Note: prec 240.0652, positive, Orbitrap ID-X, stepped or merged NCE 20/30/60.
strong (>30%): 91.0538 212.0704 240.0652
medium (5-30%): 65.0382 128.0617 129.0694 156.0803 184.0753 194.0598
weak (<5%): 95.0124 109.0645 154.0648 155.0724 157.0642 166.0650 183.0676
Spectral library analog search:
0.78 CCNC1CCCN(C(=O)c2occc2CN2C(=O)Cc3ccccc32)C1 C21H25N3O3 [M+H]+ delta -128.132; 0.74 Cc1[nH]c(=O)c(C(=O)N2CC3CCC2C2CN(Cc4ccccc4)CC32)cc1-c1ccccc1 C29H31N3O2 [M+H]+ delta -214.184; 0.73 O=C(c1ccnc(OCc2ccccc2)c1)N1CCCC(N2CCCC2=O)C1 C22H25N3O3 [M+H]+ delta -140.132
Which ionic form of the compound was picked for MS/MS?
[M+H-H2O]+
Assigned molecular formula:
C14H11NO4
Key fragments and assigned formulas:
212.0704 C13H10NO2+; 91.0538 C7H7+; 65.0382 C5H5+
Which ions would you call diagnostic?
91.0538 = benzyl/tropylium
rdbe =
10
Enter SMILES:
c1cccc2c1CC(=O)N2Cc1ccoc1C(=O)O
